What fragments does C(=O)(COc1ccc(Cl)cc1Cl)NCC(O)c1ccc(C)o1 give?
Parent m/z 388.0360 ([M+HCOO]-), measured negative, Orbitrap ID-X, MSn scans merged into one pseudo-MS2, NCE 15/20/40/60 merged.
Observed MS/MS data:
n	M/Z	I	assignment
1	342.0299	12	C15H14Cl2NO4-
2	160.9564	64	C6H3Cl2O-
3	124.9799	8	C6H2ClO-
4	89.0033	3	C6HO-
5	75.0083	100
6	44.9977	27
